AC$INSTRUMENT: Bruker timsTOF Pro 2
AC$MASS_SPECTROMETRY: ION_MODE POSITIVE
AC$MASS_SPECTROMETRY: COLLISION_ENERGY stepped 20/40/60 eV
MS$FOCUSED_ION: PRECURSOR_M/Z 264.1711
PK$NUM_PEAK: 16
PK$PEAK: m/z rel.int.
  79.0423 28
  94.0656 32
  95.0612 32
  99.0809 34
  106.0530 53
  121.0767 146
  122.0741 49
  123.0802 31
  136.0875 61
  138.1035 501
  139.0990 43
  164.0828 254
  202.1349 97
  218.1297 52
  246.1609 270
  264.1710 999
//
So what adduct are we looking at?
[M+H]+
Anyone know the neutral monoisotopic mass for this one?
263.1634
Calculated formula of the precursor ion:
C14H22N3O2+
What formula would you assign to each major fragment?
246.1609 C14H20N3O+; 218.1297 C12H16N3O+; 202.1349 C12H16N3+; 164.0828 C8H10N3O+; 138.1035 C7H12N3+; 136.0875 C7H10N3+; 121.0767 C7H9N2+; 106.0530 C6H6N2+
What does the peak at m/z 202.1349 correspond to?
C12H16N3+
Can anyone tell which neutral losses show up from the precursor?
H2O (water) to 246.1609
Neutral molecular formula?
C14H21N3O2
Degree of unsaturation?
6
Which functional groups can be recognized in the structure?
amide, pyridine
Which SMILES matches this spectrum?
CC1OCCCC1C(=O)Nc1ccc(N(C)C)cn1
